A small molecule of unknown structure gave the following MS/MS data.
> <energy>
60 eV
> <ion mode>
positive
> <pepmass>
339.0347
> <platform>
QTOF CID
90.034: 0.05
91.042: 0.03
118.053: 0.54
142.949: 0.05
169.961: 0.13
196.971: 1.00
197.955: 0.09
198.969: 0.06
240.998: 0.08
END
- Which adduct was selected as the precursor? [M+H]+
- Best-matching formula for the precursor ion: C14H16BrN2O3+
- Exercise: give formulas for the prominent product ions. 197.955 C7H5BrNO+, 196.971 C7H6BrN2+, 169.961 C6H5BrN+
- Name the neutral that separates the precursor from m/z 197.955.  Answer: C7H11NO2
- Molecular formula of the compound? C14H15BrN2O3
- Proposed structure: O=C(Nc1cc(Br)ccc1C1=NCCO1)C1CCOC1
